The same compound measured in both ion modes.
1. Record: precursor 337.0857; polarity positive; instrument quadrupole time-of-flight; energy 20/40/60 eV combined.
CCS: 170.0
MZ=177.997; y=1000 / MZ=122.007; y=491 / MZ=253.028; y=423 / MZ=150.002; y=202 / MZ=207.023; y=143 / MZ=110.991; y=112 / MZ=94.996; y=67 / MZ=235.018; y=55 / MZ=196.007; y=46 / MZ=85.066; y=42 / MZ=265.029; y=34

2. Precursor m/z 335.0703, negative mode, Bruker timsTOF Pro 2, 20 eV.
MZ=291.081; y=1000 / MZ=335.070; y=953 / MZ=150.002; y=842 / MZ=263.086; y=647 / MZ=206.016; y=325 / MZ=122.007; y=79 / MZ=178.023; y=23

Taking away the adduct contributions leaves 336.0784 from 337.0857 as [M+H]+; 336.0776 from 335.0703 as [M-H]-.
formula: C15H16N2O5S
fragments: from the [M+H]+ precursor, 253.028 C10H9N2O4S+, 207.023 C9H7N2O2S+, 177.997 C8H4NO2S+, 150.002 C7H4NOS+, 122.007 C6H4NS+
smiles: O=C(O)CN(C(=O)c1ncoc1-c1cccs1)C1CCOCC1
